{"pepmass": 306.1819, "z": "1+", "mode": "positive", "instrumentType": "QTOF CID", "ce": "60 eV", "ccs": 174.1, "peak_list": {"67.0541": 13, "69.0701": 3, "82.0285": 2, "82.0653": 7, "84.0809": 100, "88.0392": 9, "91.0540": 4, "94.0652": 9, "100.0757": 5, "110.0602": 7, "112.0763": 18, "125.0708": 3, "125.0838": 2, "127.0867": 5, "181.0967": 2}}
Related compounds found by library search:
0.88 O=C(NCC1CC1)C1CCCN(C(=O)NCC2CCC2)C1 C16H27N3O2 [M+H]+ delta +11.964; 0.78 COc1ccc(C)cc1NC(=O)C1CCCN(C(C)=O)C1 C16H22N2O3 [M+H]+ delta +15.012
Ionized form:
[M+H]+
Elemental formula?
C16H23N3O3
Give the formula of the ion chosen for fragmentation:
C16H24N3O3+
Can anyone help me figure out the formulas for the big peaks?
112.0763 C6H10NO+, 94.0652 C6H8N+, 88.0392 C3H6NO2+, 84.0809 C5H10N+, 67.0541 C5H7+
Motif-indicating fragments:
84.0809 = tetrahydropyridinium (piperidine type)
Give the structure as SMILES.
O=C(N)C1CCCN(C(=O)NCCOc2cccc(C)c2)C1
Name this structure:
N1-[2-(3-methylphenoxy)ethyl]piperidine-1,3-dicarboxamide
